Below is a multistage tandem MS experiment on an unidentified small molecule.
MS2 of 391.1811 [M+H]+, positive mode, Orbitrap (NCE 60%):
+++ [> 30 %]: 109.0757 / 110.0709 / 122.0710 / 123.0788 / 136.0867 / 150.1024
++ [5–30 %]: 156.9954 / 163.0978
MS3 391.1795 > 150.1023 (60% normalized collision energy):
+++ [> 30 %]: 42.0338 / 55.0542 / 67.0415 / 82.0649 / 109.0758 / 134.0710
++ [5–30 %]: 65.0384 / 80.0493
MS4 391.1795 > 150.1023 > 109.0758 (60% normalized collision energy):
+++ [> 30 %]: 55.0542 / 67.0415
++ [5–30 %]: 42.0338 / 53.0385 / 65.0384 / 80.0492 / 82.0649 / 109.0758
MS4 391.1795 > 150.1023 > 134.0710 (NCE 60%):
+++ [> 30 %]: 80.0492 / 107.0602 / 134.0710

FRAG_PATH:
C19H27N4O3S+ -(C11H15NO3S)-> C8H12N3+ -(C2H3N)-> C6H9N2+
C19H27N4O3S+ -(C11H15NO3S)-> C8H12N3+ -(CH4)-> C7H8N3+
1. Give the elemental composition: C19H26N4O3S
2. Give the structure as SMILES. CCCCOc1ccc(S(=O)(=O)N2CCN(c3ncncc3C)CC2)cc1
